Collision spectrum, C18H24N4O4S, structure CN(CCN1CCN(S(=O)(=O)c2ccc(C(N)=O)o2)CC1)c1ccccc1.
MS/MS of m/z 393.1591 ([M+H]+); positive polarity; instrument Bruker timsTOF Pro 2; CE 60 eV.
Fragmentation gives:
"idx","m/z","Intensität %"
"1","134.097","100"
"2","132.081","60"
"3","119.074","50"
"4","104.050","31"
"5","97.076","27"
"6","112.100","26"
"7","118.065","20"
"8","117.058","18"
"9","82.066","16"
"10","111.092","15"
"11","84.081","9"
"12","91.055","9"
"13","83.061","9"
"14","77.039","8"
"15","106.065","6"
"16","70.066","4"
